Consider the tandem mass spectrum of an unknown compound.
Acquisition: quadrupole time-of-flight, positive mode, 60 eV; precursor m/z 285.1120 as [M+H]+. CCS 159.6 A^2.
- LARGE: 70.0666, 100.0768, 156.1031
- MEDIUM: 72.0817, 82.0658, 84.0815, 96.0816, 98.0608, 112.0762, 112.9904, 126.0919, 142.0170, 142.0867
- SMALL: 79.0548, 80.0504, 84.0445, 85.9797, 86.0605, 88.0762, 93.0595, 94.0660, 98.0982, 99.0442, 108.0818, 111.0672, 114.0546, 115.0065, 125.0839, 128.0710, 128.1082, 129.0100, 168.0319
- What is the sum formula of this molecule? C12H17ClN4O2
- Annotated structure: Clc1cnc(NCC23COCCN2CCOC3)nc1
